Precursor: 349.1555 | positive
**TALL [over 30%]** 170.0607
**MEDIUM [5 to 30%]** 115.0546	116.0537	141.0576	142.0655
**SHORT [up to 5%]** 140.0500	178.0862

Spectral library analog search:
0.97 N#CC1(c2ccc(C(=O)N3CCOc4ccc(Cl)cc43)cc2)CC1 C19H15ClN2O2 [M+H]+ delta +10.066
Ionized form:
[M+H]+
Possible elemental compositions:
C21H20N2O3 (+2.4 ppm), C13H21F5N2O3 (+2.8 ppm), C19H22F2N2S (+3.0 ppm), C13H27ClF2N2O2S (+9.3 ppm); 70 CHNOPSFCl formulas within 10 ppm
Best-fit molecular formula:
C21H20N2O3
Determine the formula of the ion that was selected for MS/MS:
C21H21N2O3+
MS2 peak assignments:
170.0607 C11H8NO+, 142.0655 C10H8N+, 141.0576 C10H7N+, 115.0546 C9H7+
Elucidated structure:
COc1ccc2c(c1)N(C(=O)c1ccc(C3(C#N)CC3)cc1)CC(C)O2
Instrument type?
Bruker timsTOF Pro 2
Collision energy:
40 eV
Collision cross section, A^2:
185.2
